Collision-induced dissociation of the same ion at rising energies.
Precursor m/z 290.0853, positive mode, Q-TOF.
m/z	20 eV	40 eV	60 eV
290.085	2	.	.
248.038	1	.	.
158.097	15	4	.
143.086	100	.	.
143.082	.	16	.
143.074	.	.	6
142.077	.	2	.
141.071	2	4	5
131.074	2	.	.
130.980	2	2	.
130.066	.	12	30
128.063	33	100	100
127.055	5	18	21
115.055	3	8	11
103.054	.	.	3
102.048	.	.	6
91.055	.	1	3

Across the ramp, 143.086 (C11H11+) is the base peak at the low end and 128.063 (C10H8+) at the high end.
Adduct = [M+H]+
Fragments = 158.097 C11H12N+, 143.086 C11H11+, 130.066 C9H8N+, 128.063 C10H8+, 127.055 C10H7+, 115.055 C9H7+
Formula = C15H15NO3S
Smiles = O=S(=O)(c1ccco1)N1Cc2ccccc2C2(CC2)C1
Name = 2'-(furan-2-sulfonyl)-2',3'-dihydro-1'H-spiro[cyclopropane-1,4'-isoquinoline]
